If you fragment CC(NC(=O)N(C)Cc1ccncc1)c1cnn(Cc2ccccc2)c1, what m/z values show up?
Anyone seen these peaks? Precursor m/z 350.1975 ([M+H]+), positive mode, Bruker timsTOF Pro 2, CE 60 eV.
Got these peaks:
65.0387 / 2.2
80.0497 / 5.4
91.0543 / 100.0
94.0646 / 2.1
121.0766 / 16.8
